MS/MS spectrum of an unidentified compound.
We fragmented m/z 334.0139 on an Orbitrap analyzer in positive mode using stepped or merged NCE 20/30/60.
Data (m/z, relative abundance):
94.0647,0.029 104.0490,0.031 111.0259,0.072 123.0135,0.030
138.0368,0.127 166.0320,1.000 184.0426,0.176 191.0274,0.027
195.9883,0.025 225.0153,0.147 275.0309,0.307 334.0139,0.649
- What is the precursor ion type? [M+H]+
- Empirical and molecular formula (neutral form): C14H11N3OS3
- Canonical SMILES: Cc1sc2nc3n(c(=O)c2c1C)N=C(c1cccs1)CS3
